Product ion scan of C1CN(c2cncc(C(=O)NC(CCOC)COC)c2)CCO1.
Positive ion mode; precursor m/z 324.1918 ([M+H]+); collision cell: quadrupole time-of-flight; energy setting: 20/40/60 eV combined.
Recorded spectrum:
- W, below 5%: 80.0495 / 92.0502 / 106.0658 / 108.0813 / 119.0615 / 165.1005 / 208.1085
- M, 5-30%: 94.0654 / 107.0633 / 133.0764 / 135.0921 / 191.0821 / 292.1660
- S, above 30% of base peak: 163.0872 / 324.1927
CCS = 183.2
